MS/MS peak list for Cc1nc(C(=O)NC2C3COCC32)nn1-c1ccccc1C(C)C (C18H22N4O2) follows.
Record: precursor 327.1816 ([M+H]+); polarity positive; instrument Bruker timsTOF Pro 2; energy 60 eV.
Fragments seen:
77.0393; 11 = C6H5+
91.0549; 100 = C7H7+
115.0551; 21
117.0568; 21
118.0652; 22
119.0623; 25
130.0658; 3
132.0818; 4
133.0836; 7
140.0500; 4
142.0659; 4
143.0708; 16
144.0759; 11
157.0893; 4
158.0953; 31
170.0720; 9 = C10H8N3+
184.0880; 3 = C11H10N3+
228.1142; 14 = C13H14N3O+
